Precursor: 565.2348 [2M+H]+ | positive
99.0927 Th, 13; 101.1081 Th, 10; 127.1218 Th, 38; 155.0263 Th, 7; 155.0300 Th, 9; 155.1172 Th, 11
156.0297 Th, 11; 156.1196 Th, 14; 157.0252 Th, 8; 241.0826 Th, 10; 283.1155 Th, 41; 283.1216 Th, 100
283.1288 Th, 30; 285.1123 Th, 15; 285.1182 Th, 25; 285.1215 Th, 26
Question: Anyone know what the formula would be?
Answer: C14H19ClN2O2
Question: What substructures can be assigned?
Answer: amide, secondary amine, benzene ring, piperazine, aryl chloride
Question: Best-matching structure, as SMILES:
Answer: CC1CN(C(=O)C(C)Oc2ccccc2Cl)CCN1
Question: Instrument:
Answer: Bruker timsTOF Pro 2
Question: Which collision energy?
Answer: 40 eV
Question: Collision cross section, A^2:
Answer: 231.9
